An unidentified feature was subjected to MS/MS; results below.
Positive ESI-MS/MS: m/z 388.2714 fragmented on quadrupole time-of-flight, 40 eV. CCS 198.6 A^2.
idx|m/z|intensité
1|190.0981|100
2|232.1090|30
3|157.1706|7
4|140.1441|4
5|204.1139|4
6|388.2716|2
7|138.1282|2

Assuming [M+H]+, subtracting the adduct gives 388.2714 - 1.0073 = 387.2641 Da for the neutral.
Elemental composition C21H33N5O2 (+1.8 ppm, RDBE 8), picked from 20 formulas within 10 ppm.
Peak-by-peak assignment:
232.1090 C12H14N3O2+, loss of C9H20N2
204.1139 C11H14N3O+, loss of C10H20N2O
190.0981 C10H12N3O+, loss of C11H22N2O
157.1706 C9H21N2+, loss of C12H13N3O2
140.1441 C9H18N+, loss of C12H16N4O2
Spectrum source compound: Cc1nn(C)c2[nH]c(=O)c(CCC(=O)NCC3CCN(CC(C)C)C3)c(C)c12, C21H33N5O2.
